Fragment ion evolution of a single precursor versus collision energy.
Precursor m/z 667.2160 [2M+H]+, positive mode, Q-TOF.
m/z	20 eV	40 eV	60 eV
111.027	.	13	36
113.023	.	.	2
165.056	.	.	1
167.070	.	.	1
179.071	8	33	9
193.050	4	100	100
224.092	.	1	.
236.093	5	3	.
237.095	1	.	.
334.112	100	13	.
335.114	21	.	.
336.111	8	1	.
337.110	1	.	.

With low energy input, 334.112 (C17H20NO4S+) is the prominent product ion; with high energy input, 193.050 (C10H9O4+) is.
Question: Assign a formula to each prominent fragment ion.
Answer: 334.112 C17H20NO4S+; 193.050 C10H9O4+; 179.071 C10H11O3+; 111.027 C6H7S+
Question: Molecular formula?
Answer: C17H19NO4S
Question: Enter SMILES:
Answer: COc1cc(C(=O)N(C)Cc2sccc2C)cc2c1OCCO2
